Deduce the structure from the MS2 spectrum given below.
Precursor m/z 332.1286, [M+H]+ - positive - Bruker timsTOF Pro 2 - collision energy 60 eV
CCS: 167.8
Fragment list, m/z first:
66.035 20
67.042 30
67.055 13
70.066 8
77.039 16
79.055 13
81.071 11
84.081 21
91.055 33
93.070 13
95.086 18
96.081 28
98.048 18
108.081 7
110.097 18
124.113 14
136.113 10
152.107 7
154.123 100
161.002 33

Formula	C13H21N3O5S
Smiles	Cc1onc(N)c1S(=O)(=O)N1CCCCC1CCCC(=O)O
